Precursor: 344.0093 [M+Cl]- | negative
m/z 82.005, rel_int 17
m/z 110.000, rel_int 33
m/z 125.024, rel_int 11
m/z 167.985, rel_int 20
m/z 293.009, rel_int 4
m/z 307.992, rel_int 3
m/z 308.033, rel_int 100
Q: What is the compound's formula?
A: C14H12ClNO5
Q: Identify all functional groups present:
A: amide; methoxy; benzene ring; aryl chloride
Q: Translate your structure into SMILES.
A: COc1ccc(NC(=O)c2cc(=O)c(OC)co2)cc1Cl
Q: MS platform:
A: Orbitrap ID-X
Q: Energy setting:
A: stepped or merged NCE 15/20/60
